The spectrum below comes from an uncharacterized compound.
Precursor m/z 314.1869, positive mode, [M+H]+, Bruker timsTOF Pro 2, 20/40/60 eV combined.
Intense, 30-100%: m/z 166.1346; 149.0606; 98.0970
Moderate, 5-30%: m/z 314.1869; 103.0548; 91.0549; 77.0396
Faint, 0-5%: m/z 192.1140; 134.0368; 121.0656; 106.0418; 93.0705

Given [M+H]+, one obtains M = 314.1869 - 1.0073 = 313.1796 Da.
Formula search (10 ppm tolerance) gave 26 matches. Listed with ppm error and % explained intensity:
C11H23N9S -0.3 ppm, 100%
C15H24FN3O3 -1.7 ppm, 100%
C18H23N3O2 +1.9 ppm, 100%
C13H24ClN7 +4.6 ppm, 100%
C18H23N3O2 and C11H23N9S tie on the fragments. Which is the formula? C18H23N3O2 (+1.9 ppm, RDBE 9).
Formulas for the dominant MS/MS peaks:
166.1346 C9H16N3+, loss of C9H8O2
149.0606 C9H9O2+, loss of C9H15N3
103.0548 C8H7+, loss of C10H17N3O2
98.0970 C6H12N+, loss of C12H12N2O2
91.0549 C7H7+, loss of C11H17N3O2; benzyl/tropylium
77.0396 C6H5+, loss of C12H19N3O2; phenyl
Product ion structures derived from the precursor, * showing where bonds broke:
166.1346 *N1CCC(Cn2cccn2)CC1
149.0606 *C(=O)c1ccc(CC)cc1O
103.0548 *c1ccc(CC)cc1*
98.0970 *CC1CCN(*)CC1
Best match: 5-ethyl-2-{4-[(1H-pyrazol-1-yl)methyl]piperidine-1-carbonyl}phenol (C18H23N3O2), SMILES CCc1ccc(C(=O)N2CCC(Cn3cccn3)CC2)c(O)c1
